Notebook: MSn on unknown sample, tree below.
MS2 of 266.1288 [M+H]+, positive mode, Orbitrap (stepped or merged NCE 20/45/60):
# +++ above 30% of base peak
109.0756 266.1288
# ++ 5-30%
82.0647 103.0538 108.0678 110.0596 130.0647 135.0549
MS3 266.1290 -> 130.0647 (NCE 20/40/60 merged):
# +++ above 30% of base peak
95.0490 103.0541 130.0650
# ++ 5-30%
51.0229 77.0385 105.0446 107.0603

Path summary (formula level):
C16H16N3O+ -(C7H8N2O)-> C9H8N+
1. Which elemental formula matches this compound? C16H15N3O
2. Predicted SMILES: O=C(Nc1cnccc1C)C(C)c1cccc(C#N)c1
